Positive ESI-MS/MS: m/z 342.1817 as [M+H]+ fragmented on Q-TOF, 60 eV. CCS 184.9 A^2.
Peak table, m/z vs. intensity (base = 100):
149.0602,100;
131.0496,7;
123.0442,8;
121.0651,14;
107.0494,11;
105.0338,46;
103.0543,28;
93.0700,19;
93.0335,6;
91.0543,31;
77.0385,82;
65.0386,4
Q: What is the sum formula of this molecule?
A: C19H23N3O3
Q: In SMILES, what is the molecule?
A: Cc1nn(Cc2cccc3c2OCCO3)c(C)c1C1CCCC(=O)N1
